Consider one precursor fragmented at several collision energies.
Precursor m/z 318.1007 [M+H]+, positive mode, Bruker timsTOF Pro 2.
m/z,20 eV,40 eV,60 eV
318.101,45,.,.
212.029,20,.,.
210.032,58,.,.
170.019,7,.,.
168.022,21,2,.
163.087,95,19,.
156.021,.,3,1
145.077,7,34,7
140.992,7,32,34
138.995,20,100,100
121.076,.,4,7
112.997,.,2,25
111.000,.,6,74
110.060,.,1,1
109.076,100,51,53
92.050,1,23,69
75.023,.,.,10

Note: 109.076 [C6H9N2+] is the top peak at low CE, replaced by 138.995 [C7H4ClO+] once the energy is high.
- For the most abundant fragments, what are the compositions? 210.032 C10H9ClNO2+; 168.022 C8H7ClNO+; 163.087 C9H11N2O+; 145.077 C9H9N2+; 138.995 C7H4ClO+; 111.000 C6H4Cl+; 109.076 C6H9N2+; 92.050 C6H6N+
- Suggest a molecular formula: C16H16ClN3O2
- Can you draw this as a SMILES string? Cc1ccc(NC(=O)CCNC(=O)c2ccccc2Cl)nc1
- What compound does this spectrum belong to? 3-[(2-chlorophenyl)formamido]-N-(5-methylpyridin-2-yl)propanamide
